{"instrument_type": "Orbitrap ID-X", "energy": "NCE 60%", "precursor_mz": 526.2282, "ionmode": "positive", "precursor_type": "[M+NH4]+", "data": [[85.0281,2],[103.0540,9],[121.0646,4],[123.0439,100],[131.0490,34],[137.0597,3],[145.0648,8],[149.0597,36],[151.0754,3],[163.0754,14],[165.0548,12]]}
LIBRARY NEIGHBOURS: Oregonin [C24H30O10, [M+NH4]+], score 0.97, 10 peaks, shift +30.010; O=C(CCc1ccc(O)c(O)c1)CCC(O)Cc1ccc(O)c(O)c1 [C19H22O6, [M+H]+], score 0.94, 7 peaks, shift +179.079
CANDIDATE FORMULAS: C25H32O11 (-0.2 ppm), C21H32Cl2F2N6O2 (+2.3 ppm), C21H34ClFN4O5S (+4.2 ppm), C20H34FN4O6PS (+4.5 ppm); 183 CHNOPSFCl formulas within 5 ppm
FORMULA: C25H32O11
FRAGMENTS: 165.0548 C9H9O3+; 163.0754 C10H11O2+; 149.0597 C9H9O2+; 131.0490 C9H7O+; 123.0439 C7H7O2+
RDBE: 10
CLASS: Linear diarylheptanoids
NP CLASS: Shikimates and Phenylpropanoids > Diarylheptanoids
GROUPS: ketone; phenol; alcohol; glycoside; benzene ring
SMILES: O=C(CCc1ccc(O)c(O)c1)CC(CCc1ccc(O)c(O)c1)OC1OC(CO)C(O)C(O)C1O
NAME: Hirsutanonol5-O-glucoside
MAIN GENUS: Alnus
